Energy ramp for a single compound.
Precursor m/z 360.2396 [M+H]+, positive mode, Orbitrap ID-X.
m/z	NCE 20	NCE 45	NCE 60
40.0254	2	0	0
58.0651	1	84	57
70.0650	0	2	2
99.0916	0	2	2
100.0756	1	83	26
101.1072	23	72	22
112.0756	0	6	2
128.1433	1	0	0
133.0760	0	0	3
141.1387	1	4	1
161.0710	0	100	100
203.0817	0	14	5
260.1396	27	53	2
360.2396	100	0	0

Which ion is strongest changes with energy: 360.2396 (C19H30N5O2+) at the low end, 161.0710 (C9H9N2O+) at the high end.
Question: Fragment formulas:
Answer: 260.1396 C14H18N3O2+; 203.0817 C11H11N2O2+; 161.0710 C9H9N2O+; 101.1072 C5H13N2+; 100.0756 C5H10NO+; 58.0651 C3H8N+
Question: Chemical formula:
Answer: C19H29N5O2
Question: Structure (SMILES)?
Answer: Cc1[nH]c(=O)c(C#N)c(C)c1CCC(=O)NCC(C)N1CCN(C)CC1
